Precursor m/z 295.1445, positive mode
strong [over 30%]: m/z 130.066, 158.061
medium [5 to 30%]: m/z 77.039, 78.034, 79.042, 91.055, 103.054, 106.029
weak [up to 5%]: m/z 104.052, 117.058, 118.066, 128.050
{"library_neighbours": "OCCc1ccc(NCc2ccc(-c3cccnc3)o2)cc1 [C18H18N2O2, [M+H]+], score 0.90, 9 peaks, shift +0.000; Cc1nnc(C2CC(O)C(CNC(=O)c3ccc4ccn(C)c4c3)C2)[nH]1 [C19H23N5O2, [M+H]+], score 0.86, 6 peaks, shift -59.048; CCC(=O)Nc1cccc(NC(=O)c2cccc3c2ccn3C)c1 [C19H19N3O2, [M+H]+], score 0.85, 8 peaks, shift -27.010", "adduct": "[M+H]+", "formula": "C18H18N2O2", "fragments": "158.061 C10H8NO+; 130.066 C9H8N+; 117.058 C8H7N+; 103.054 C8H7+; 91.055 C7H7+; 79.042 C5H5N+; 78.034 C5H4N+; 77.039 C6H5+", "diagnostic_ions": "91.055 = benzyl/tropylium; 77.039 = phenyl", "smiles": "COCc1ccccc1NCc1ccc(-c2cccnc2)o1", "name": "2-(methoxymethyl)-N-{[5-(pyridin-3-yl)furan-2-yl]methyl}aniline", "instrument": "Bruker timsTOF Pro 2", "collision_energy": "60 eV", "ccs": "167.6"}
